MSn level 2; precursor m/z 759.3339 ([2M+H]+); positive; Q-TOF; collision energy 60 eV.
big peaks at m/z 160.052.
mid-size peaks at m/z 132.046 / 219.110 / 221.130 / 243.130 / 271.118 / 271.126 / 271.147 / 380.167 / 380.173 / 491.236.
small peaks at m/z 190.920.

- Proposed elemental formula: C20H21N5O3
- Assign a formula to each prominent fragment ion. 380.173 C20H22N5O3+; 271.118 C14H15N4O2+; 221.130 C12H17N2O2+; 160.052 C8H6N3O+; 132.046 C8H6NO+
- Top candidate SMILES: Cn1nnc2cc(C(=O)N3CCC(C(=O)Nc4ccccc4O)CC3)ccc21
